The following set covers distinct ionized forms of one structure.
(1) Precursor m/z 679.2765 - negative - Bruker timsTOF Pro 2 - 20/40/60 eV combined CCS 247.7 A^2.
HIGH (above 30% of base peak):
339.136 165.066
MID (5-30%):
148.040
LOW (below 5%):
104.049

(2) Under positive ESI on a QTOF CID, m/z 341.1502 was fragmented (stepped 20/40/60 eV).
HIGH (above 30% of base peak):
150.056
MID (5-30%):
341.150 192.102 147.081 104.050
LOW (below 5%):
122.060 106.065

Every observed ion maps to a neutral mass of 340.1419 from 679.2765 as [2M-H]-; 340.1429 from 341.1502 as [M+H]+.
FORMULA	C19H20N2O4
FRAGMENTS	from the [2M-H]- precursor, 339.136 C19H19N2O4-, 165.066 C8H9N2O2-, 148.040 C8H6NO2-
SMILES	O=C(Cc1ccc2c(c1)CCCO2)NC(Cc1ccncc1)C(=O)O
